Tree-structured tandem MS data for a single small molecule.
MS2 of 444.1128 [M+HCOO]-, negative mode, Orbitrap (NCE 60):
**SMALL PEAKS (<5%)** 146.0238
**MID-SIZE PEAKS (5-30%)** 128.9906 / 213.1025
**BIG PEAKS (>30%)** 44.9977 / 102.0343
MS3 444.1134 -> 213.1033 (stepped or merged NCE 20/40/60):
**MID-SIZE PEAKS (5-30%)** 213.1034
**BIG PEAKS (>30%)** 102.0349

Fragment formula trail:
C22H20ClFN3O4- -(C9H7ClFNO3)-> C13H13N2O-
{"formula": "C21H19ClFN3O2", "smiles": "O=C(NCc1nn(C2CCCC2)c(=O)c2ccccc12)c1c(F)cccc1Cl"}
